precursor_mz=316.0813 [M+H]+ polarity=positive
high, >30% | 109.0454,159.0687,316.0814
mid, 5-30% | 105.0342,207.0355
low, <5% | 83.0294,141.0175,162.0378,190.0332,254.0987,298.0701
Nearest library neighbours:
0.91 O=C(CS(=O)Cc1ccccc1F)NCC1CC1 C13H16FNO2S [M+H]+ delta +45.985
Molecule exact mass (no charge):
315.0729
Formula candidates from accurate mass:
C10H14N5O5P (+2.4 ppm), C17H14FNO2S (+3.5 ppm), C14H12F3NO4 (+6.9 ppm), C9H13ClF3N5O2 (+9.6 ppm); 56 CHNOPSFCl formulas within 10 ppm
Assigned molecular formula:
C17H14FNO2S
Which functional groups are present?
benzene ring, aryl fluoride
Give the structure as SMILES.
O=S(Cc1cccc(F)c1)Cc1cc(-c2ccccc2)on1
Which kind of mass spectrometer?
Bruker timsTOF Pro 2
Which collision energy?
20 eV
CCS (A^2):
167.2
